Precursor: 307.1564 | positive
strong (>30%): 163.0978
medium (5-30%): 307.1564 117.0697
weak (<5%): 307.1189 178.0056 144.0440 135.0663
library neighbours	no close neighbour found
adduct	[M+H]+
neutral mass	306.1481
candidate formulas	C8H19FN10S (-2.5 ppm), C18H18N4O (+3.5 ppm), C12H20F2N4O3 (-4.0 ppm), C8H16F2N10O (+4.8 ppm); 16 CHNOPSFCl formulas within 5 ppm
formula	C18H18N4O
fragments	163.0978 C8H11N4+, 117.0697 C9H9+
groups	amide, benzene ring, pyridine, imidazole
smiles	CCn1c(NC(=O)C2Cc3ccccc3C2)nc2cccnc21
instrument	Orbitrap ID-X
collision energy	30% (normalized)
